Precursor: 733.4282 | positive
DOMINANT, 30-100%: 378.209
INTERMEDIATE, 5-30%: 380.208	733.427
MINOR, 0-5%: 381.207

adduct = [2M+Na]+
formula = C19H33NO3S
instrument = Bruker timsTOF Pro 2
collision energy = 20 eV
ccs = 279.4
